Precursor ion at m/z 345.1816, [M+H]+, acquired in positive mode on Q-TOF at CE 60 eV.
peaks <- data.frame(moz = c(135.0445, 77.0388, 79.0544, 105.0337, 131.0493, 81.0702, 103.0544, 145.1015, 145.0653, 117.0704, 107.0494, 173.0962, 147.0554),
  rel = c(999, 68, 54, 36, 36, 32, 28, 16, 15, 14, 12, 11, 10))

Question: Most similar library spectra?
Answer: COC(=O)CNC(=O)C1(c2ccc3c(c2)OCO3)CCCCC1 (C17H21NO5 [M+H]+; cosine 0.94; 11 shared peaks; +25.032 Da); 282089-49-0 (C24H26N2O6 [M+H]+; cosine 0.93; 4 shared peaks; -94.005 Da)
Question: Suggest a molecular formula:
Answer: C19H24N2O4
Question: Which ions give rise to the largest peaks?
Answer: 135.0445 C8H7O2+; 79.0544 C6H7+; 77.0388 C6H5+
Question: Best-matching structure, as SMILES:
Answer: C1CCC(NC(=O)C2(c3ccc4c(c3)OCO4)CCCCC2)C(=O)N1
Question: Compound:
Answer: 1-(1,3-dioxaindan-5-yl)-N-(2-oxopiperidin-3-yl)cyclohexane-1-carboxamide
